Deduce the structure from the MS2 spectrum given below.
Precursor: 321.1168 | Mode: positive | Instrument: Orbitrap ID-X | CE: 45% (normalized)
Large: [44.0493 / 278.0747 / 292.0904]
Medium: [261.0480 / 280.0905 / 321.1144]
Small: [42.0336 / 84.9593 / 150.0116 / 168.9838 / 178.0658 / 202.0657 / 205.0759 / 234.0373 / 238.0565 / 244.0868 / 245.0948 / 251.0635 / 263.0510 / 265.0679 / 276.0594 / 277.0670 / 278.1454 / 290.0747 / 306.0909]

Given [M+H]+, one obtains M = 321.1168 - 1.0073 = 320.1095 Da.
Mass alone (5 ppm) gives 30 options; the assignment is C18H16N4S, error -0.1 ppm, RDBE 13.
Here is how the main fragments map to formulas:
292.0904 C17H14N3S+, loss of CH3N
290.0747 C17H12N3S+, loss of methylamine (CH5N)
280.0905 C16H14N3S+, loss of C2H3N
278.0747 C16H12N3S+, loss of C2H5N
277.0670 C16H11N3S+, loss of C2H6N
263.0510 C15H9N3S+, loss of C3H8N
261.0480 C16H9N2S+, loss of C2H8N2
251.0635 C15H11N2S+, loss of C3H6N2
44.0493 C2H6N+, loss of C16H11N3S
Proposed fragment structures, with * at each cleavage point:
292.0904 *c1sc2nc3c(c(-c4ccccc4)c2c1N)CN(C)CC3
280.0905 *c1sc2nc3c(c(-c4ccccc4)c2c1N)CN(*)CC3
What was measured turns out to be c1(-c2ccccc2)c2c(nc3sc(C#N)c(N)c13)CCN(C)C2, i.e. C18H16N4S.
